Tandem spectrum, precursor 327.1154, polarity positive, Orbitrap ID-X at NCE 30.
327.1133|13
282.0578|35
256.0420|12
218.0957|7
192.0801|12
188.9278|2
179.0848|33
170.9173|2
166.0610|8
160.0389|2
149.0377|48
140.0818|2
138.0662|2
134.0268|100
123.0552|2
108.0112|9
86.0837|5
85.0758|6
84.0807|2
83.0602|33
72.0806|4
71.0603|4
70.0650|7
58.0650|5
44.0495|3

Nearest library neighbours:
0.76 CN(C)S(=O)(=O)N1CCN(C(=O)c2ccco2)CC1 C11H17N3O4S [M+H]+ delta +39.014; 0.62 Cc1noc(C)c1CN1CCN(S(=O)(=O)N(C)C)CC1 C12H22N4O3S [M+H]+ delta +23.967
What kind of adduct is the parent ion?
[M+H]+
Formula:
C10H22N4O4S2
Annotate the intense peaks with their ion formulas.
282.0578 C8H16N3O4S2+; 179.0848 C6H15N2O2S+; 149.0377 C4H9N2O2S+; 134.0268 C4H8NO2S+; 83.0602 C4H7N2+
Note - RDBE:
2
What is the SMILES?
CN(C)S(=O)(=O)N1CCN(S(=O)(=O)N2CCCC2)CC1
